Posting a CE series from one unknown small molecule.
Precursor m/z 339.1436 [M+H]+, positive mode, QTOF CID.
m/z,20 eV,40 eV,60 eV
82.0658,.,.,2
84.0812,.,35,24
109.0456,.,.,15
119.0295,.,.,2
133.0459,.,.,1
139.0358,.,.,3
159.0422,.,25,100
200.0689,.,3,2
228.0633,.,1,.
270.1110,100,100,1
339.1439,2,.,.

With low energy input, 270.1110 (C14H15F3NO+) is the prominent product ion; with high energy input, 159.0422 (C8H6F3+) is.
Formula: C16H17F3N4O
Give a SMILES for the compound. O=C(Cc1cccc(C(F)(F)F)c1)N1CCCC1Cn1ccnn1
